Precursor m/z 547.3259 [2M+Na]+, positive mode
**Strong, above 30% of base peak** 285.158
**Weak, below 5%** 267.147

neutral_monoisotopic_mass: 262.1681. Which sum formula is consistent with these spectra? C15H22N2O2. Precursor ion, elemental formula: C30H44N4NaO4+. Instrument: Bruker timsTOF Pro 2. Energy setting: 20/40/60 eV combined. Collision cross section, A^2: 243.1.
